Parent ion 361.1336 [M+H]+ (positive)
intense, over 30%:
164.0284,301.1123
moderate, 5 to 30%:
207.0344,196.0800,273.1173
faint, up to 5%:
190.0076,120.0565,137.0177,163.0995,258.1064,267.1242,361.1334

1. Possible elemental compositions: C9H22ClFN8O2S (+1.2 ppm), C17H20N4O3S (+2.0 ppm), C10H14F6N8 (+4.9 ppm), C21H22ClFO2 (-8.1 ppm), C14H22Cl2N6O (+8.6 ppm); 98 CHNOPSFCl formulas within 10 ppm
2. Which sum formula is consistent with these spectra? C17H20N4O3S
3. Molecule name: methyl 1-[2-(pyrimidin-2-yl)-1,3-thiazole-5-amido]cycloheptane-1-carboxylate
4. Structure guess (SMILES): COC(=O)C1(NC(=O)c2cnc(-c3ncccn3)s2)CCCCCC1
5. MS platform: Bruker timsTOF Pro 2
6. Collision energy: 40 eV
7. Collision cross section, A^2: 189.3
